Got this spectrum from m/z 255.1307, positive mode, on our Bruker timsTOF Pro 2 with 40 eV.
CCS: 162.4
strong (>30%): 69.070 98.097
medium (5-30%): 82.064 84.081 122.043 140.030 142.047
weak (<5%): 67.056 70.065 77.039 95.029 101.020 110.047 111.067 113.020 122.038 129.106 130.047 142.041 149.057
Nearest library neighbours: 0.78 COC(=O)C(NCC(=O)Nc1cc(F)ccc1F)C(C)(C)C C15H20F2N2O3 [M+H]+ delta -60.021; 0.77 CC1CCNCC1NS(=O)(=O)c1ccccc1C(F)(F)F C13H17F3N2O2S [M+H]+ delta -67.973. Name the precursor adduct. [M+H]+. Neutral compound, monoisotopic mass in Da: 254.1231. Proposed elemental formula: C13H16F2N2O. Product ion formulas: 142.047 C7H6F2N+, 140.030 C7H4F2N+, 98.097 C6H12N+, 84.081 C5H10N+, 69.070 C5H9+. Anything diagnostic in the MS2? 70.065 = pyrrolinium (proline/pyrrolidine immonium). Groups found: amide; primary amine; benzene ring; pyrrolidine; aryl fluoride. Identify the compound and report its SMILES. NCC1CCN(C(=O)Cc2cccc(F)c2F)C1.
